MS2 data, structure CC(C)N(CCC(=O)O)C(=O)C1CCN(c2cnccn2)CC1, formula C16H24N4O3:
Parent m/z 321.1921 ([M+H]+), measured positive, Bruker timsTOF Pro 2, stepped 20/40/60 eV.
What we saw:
- 321.1920=66
- 190.0981=100
- 172.0874=6
- 162.1034=44
- 134.0721=13
- 132.1031=8
- 108.0563=54
- 79.0297=4
